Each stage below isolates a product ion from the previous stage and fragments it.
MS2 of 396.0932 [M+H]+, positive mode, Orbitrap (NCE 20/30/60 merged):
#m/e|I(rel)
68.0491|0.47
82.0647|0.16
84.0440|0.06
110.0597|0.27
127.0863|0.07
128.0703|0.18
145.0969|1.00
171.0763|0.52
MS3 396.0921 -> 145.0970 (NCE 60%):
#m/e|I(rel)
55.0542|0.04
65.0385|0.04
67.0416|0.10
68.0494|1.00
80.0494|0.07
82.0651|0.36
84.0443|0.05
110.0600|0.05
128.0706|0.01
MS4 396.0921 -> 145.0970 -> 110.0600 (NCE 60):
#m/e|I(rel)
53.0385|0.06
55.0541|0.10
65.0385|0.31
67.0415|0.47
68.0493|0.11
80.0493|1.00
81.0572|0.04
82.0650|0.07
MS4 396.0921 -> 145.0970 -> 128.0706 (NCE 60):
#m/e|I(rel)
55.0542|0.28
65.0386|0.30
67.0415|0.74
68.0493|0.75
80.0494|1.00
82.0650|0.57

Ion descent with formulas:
C17H23BrN3O3+ -(C11H10BrNO)-> C6H13N2O2+ -(H5NO)-> C6H8NO+
C17H23BrN3O3+ -(C11H10BrNO)-> C6H13N2O2+ -(H3N)-> C6H10NO2+
{"formula": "C17H22BrN3O3", "smiles": "NC(=O)CC1CN(C(=O)NCC2(c3cccc(Br)c3)CC2)CC1O"}
